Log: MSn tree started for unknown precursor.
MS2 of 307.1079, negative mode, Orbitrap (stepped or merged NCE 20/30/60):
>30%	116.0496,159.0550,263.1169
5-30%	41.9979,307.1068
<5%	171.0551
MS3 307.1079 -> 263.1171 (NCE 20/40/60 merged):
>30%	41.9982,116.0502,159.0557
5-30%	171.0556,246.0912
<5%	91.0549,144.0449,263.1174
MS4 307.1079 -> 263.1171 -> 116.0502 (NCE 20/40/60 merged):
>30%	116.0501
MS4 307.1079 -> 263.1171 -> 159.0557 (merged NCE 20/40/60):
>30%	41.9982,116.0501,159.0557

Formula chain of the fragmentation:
C18H15N2O3- -(CO2)-> C17H15N2O- -(C9H9NO)-> C8H6N-
C18H15N2O3- -(CO2)-> C17H15N2O- -(C8H8)-> C9H7N2O-
Q: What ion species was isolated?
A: [M-H]-
Q: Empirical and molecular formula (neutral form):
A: C18H16N2O3
Q: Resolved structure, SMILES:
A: O=C(NC(Cc1ccccc1)C(=O)O)c1cc2ccccc2[nH]1
